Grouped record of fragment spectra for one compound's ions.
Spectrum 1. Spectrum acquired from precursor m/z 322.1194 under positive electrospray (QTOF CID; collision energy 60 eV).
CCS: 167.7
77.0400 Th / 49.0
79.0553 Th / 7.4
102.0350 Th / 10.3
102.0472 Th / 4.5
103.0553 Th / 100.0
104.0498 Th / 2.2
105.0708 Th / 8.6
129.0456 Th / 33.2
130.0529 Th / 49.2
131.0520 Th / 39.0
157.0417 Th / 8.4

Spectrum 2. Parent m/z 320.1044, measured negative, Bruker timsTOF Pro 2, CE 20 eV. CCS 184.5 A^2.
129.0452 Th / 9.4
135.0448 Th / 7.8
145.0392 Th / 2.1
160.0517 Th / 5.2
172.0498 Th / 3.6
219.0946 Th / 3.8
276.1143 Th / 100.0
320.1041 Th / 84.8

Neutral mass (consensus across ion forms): 321.1121 from 322.1194 as [M+H]+, 321.1117 from 320.1044 as [M-H]-
Q: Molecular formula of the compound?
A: C18H15N3O3
Q: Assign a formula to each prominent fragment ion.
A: from the [M-H]- precursor, 276.1143 C17H14N3O-, 172.0498 C9H6N3O-, 135.0448 C8H7O2-, 129.0452 C8H5N2-
Q: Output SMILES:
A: O=C(O)c1ccc(CCNC(=O)c2ccc3nccnc3c2)cc1
